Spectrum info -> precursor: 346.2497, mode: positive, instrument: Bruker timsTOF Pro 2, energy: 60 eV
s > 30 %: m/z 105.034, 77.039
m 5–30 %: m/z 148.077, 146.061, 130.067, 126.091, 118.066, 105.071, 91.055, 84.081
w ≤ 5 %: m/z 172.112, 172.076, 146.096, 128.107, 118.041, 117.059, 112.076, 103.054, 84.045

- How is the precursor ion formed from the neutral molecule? [M+H]+
- Which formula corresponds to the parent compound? C20H31N3O2
- SMILES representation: c1cc(C(=O)N2CCCC(NC)C2)ccc1CN1CC(C)OC(C)C1
